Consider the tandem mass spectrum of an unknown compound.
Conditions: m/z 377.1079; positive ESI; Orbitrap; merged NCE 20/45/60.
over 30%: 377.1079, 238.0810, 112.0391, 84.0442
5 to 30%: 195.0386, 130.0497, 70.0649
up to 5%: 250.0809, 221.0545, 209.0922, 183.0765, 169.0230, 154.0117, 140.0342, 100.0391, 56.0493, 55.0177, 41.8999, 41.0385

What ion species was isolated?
[M+H]+
Monoisotopic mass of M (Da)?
376.1005
Precursor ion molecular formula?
C17H18FN4O3S+
What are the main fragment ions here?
238.0810 C11H13FN3S+, 195.0386 C9H8FN2S+, 112.0391 C5H6NO2+, 84.0442 C4H6NO+, 70.0649 C4H8N+
Note: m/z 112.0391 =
C5H6NO2+
Going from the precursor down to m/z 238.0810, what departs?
C6H5NO3
Are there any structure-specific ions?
70.0649 = pyrrolinium (proline/pyrrolidine immonium)
State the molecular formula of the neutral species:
C17H17FN4O3S
Double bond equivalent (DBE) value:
11
Functional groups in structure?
amide; imide; benzene ring; piperazine; thiazole; aryl fluoride
Proposed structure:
O=C(CN1C(=O)CCC1=O)N1CCN(c2nc3c(F)cccc3s2)CC1
